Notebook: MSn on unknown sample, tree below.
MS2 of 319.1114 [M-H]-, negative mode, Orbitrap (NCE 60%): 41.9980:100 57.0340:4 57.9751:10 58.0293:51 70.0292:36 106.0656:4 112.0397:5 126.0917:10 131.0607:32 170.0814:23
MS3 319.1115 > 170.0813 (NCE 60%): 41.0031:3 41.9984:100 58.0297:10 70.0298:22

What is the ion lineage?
C16H19N2O3S- -(C8H7NS)-> C8H12NO3-
- State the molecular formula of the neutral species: C16H20N2O3S
- What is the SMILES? Cc1cccc(NC(=S)NC(=O)CC2CC(C)(C)OC2=O)c1
